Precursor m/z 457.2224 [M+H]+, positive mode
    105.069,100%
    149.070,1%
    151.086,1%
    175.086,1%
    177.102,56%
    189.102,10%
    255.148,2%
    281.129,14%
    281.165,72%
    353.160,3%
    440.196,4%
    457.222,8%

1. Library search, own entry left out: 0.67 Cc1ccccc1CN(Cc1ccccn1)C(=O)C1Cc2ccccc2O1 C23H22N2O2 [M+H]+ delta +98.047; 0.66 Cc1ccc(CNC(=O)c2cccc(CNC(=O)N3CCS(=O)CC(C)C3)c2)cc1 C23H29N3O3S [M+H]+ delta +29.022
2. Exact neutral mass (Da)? 456.2161
3. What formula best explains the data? C27H28N4O3
4. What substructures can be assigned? amide; lactam; urea; benzene ring
5. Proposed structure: Cc1ccc(CNC(=O)c2cccc(CNC(=O)Nc3ccc4c(c3)CCC(=O)N4C)c2)cc1
6. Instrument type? Orbitrap ID-X
7. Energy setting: 15% (normalized)
